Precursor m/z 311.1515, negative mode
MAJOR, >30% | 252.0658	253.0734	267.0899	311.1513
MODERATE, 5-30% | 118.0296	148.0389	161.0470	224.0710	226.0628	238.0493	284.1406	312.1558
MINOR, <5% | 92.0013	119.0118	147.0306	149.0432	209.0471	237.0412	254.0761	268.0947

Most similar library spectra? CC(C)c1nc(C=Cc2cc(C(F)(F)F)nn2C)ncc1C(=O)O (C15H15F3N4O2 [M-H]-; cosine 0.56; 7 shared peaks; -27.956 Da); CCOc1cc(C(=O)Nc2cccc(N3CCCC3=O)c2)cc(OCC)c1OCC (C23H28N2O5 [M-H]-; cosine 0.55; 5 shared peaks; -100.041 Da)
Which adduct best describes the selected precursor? [M-H]-
Predicted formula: C17H20N4O2
Q: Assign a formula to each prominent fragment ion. 267.0899 C14H11N4O2-; 253.0734 C13H9N4O2-; 252.0658 C13H8N4O2-
Rings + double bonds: 10
Resolved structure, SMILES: COc1ccc(C(Nc2ncnc3onc(C)c23)C(C)C)cc1
Which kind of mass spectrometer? Bruker timsTOF Pro 2
CE: 20/40/60 eV combined
CCS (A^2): 179.2
